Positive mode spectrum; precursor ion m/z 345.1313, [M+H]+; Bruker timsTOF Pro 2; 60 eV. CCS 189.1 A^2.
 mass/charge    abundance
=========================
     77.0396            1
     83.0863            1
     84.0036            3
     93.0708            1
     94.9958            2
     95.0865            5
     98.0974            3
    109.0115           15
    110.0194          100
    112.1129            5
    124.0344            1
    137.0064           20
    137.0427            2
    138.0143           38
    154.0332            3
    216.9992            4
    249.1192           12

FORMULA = C15H24N2O3S2
SMILES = Cc1sc(C(=O)N2CCCC(C)C2CN)cc1CS(C)(=O)=O
NAME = 1-{1-[4-(methanesulfonylmethyl)-5-methylthiophene-2-carbonyl]-3-methylpiperidin-2-yl}methanamine
